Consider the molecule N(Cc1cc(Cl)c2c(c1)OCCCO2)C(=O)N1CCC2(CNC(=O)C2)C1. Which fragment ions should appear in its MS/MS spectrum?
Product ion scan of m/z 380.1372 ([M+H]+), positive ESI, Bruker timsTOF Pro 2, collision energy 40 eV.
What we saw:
(105.069,3)
(113.071,6)
(124.076,18)
(125.073,5)
(133.064,6)
(139.088,3)
(147.046,3)
(167.082,13)
(169.007,25)
(169.041,6)
(179.026,4)
(197.037,100)
